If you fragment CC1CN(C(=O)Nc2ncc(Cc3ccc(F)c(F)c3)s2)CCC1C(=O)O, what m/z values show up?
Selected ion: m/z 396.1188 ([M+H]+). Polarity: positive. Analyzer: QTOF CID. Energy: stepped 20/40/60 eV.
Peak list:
mz,intensity,formula
79.0543,7,C6H7+
81.0701,21,C6H9+
82.0288,3,C4H4NO+
96.0810,3,C6H10N+
98.0965,24,C6H12N+
109.0652,2,C7H9O+
124.0761,25,C7H10NO+
126.0917,20,C7H12NO+
127.0360,23,C7H5F2+
128.0710,4,C6H10NO2+
142.0868,10,C7H12NO2+
144.1025,93,C7H14NO2+
152.0711,4,C8H10NO2+
170.0816,12,C8H12NO3+
227.0454,14,
253.0247,100,C11H7F2N2OS+
255.0216,7,
396.1191,77,C18H20F2N3O3S+
Ion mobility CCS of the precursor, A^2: 197.8
